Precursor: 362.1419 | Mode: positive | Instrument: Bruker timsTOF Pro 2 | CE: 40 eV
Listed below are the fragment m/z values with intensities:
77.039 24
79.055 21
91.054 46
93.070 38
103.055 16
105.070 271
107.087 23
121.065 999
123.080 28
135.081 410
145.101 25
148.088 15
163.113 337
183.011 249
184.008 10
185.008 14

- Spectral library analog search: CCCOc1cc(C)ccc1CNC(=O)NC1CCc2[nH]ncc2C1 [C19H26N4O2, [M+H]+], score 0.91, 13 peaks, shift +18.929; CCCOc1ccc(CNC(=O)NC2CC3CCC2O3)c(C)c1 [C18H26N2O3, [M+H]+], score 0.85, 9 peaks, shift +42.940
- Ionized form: [M+H]+
- Formula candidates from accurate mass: C19H23NO4S (-0.4 ppm), C14H18F3N5O3 (-4.3 ppm), C12H23F3N3O4P (-8.9 ppm), C14H20F5NO4 (+9.3 ppm); 79 CHNOPSFCl formulas within 10 ppm
- State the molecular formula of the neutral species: C19H23NO4S
- Identify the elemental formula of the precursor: C19H24NO4S+
- Identify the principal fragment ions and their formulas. 183.011 C8H7O3S+, 163.113 C11H15O+, 135.081 C9H11O+, 121.065 C8H9O+, 105.070 C8H9+, 93.070 C7H9+, 91.054 C7H7+
- Characteristic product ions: 91.054 = benzyl/tropylium, 77.039 = phenyl
- Top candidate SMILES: CCCOc1ccc(CNC(=O)c2ccccc2S(C)(=O)=O)c(C)c1
